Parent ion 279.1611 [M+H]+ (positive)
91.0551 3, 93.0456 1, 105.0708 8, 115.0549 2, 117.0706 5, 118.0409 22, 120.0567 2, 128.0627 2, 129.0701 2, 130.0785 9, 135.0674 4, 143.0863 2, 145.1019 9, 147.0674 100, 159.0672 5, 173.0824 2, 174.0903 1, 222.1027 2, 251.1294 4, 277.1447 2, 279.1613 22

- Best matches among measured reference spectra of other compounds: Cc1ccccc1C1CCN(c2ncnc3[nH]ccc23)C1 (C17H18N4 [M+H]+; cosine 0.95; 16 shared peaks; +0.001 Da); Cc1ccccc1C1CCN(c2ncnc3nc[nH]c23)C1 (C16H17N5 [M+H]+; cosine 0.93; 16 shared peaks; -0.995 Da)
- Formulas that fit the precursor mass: C17H18N4 (+2.4 ppm), C16H22O4 (+7.2 ppm), C12H24FN2O2P (-7.6 ppm); 15 CHNOPSFCl formulas within 10 ppm
- Write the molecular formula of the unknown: C17H18N4
- What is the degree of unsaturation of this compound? 11
- SMILES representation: Cc1cccc(C2CCN(c3ncnc4[nH]ccc34)C2)c1
- Name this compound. 3-(3-methylphenyl)-1-{7H-pyrrolo[2,3-d]pyrimidin-4-yl}pyrrolidine
- Instrument: Bruker timsTOF Pro 2
- Energy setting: 40 eV
- Collision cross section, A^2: 170.6
